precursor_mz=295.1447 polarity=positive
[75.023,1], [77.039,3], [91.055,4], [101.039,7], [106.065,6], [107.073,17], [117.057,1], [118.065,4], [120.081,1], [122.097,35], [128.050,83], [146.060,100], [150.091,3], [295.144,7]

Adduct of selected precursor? [M+H]+
Formulas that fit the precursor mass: C18H18N2O2 (+2.0 ppm), C10H19F5N2O2 (+2.6 ppm), C8H19FN8OS (-4.2 ppm), C13H18F4N2O (+6.5 ppm), C13H24FO4P (-7.5 ppm); 24 CHNOPSFCl formulas within 10 ppm
Which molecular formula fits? C18H18N2O2
Annotate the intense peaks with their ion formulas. 146.060 C9H8NO+, 128.050 C9H6N+, 122.097 C8H12N+
Structure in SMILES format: Cc1ccc(N(C)C(=O)C2CC(=O)Nc3ccccc32)cc1
Instrument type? Bruker timsTOF Pro 2
CE: 20/40/60 eV combined
Collision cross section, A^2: 167.9
